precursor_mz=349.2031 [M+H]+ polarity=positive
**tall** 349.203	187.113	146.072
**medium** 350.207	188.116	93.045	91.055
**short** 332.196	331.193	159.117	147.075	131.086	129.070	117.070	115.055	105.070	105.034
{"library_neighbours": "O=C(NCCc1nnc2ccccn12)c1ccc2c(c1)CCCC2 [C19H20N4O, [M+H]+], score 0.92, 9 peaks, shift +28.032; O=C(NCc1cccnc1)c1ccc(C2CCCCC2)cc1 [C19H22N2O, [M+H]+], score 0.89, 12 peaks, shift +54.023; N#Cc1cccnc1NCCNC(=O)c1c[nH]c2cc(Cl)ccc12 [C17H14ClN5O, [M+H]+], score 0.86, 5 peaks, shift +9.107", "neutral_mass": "348.1950", "candidate_formulas": "C18H25FN4O2 (-0.9 ppm), C21H24N4O (+2.3 ppm), C19H29N2O2P (-2.4 ppm), C20H28O5 (+6.2 ppm); 33 CHNOPSFCl formulas within 10 ppm", "formula": "C21H24N4O", "neutral_losses": "H2O (water) to 331.193", "diagnostic_ions": "105.034 = benzoyl, 91.055 = benzyl/tropylium", "name": "4-cyclohexyl-N-(2-{[1,2,4]triazolo[4,3-a]pyridin-3-yl}ethyl)benzamide", "smiles": "O=C(NCCc1nnc2ccccn12)c1ccc(C2CCCCC2)cc1", "instrument": "Bruker timsTOF Pro 2", "collision_energy": "20/40/60 eV combined", "ccs": "192.6"}
